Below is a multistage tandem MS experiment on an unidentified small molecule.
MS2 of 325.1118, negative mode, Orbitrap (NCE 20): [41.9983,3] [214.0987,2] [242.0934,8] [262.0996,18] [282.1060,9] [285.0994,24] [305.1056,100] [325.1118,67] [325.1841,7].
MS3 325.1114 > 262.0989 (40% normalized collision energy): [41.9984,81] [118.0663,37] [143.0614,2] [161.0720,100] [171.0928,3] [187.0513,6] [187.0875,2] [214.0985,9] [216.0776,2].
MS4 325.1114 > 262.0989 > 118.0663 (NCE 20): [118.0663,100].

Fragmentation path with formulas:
C14H15F2N4O3- -(CH2FNO)-> C13H13FN3O2- -(C5H5FN2O2)-> C8H8N-
Question: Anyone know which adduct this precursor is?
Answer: [M-H]-
Question: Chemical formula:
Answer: C14H16F2N4O3
Question: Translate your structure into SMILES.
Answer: NC(CC(F)F)C(=O)Nc1ccc(C2CC(=O)NC(=O)N2)cc1
